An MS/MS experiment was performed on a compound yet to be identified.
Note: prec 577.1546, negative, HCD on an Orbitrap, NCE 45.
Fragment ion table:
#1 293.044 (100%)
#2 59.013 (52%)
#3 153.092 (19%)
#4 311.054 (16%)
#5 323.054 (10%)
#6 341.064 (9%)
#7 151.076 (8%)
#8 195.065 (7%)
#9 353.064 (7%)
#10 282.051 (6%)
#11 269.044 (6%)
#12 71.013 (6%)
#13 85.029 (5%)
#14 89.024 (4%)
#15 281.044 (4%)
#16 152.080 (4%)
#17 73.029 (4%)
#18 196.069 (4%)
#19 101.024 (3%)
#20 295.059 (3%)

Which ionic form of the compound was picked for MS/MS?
[M-H]-
MONOISOTOPIC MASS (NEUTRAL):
578.1636
Formula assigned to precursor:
C27H29O14-
Interpreted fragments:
311.054 C17H11O6-; 293.044 C17H9O5-; 59.013 C2H3O2-
Q: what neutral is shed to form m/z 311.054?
C10H18O8
Candidate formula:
C27H30O14
Degrees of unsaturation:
13
Any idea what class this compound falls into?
Flavonoid glycosides
Anyone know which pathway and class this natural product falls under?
Shikimates and Phenylpropanoids / Flavonoids
Please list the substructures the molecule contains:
phenol; alcohol; glycoside; benzene ring
Structure, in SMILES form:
CC1OC(OC2C(c3c(O)cc4oc(-c5ccc(O)cc5)cc(=O)c4c3O)OC(CO)C(O)C2O)C(O)C(O)C1O
Name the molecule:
isovitexin 2''-O-rhamnoside
Known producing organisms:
Tripterospermum japonicum, Tripterospermum chinense, Crataegus pinnatifida and others
